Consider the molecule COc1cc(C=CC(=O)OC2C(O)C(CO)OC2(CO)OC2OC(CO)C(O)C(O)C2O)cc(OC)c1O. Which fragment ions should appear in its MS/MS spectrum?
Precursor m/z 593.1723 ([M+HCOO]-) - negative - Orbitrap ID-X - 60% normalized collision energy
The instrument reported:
59.014; 0.203 C2H3O2- / 71.014; 0.124 C3H3O2- / 89.024; 0.137 C3H5O3- / 101.024; 0.078 C4H5O3- / 113.025; 0.052 C5H5O3- / 119.035; 0.042 C4H7O4- / 149.024; 0.024 / 164.048; 0.070 C9H8O3- / 175.004; 0.102 / 190.027; 1.000 C10H6O4- / 205.051; 0.735 C11H9O4- / 223.062; 0.027 C11H11O5-
